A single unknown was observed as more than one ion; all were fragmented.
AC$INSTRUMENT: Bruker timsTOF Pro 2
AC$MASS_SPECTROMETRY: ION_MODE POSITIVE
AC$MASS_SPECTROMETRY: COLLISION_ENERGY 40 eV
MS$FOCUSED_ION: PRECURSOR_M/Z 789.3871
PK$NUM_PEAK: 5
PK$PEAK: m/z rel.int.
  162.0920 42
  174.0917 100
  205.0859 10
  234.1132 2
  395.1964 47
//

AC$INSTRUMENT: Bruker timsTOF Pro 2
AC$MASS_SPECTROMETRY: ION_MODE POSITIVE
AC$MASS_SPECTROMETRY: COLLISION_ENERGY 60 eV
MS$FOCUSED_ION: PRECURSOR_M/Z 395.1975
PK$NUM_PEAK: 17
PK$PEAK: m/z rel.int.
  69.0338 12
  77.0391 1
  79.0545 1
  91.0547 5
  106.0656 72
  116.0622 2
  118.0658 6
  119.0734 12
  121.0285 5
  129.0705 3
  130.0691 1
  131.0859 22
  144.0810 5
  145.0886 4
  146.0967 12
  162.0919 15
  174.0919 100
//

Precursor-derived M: 394.1899 from 789.3871 as [2M+H]+, 394.1902 from 395.1975 as [M+H]+.
{"formula": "C23H26N2O4", "fragments": "from the [M+H]+ precursor, 174.0919 C11H12NO+; 162.0919 C10H12NO+; 131.0859 C10H11+; 106.0656 C7H8N+; 69.0338 C4H5O+", "smiles": "O=C(NCc1ccc(N2CCCC2=O)cc1)c1ccc(OCC2CCCO2)cc1"}
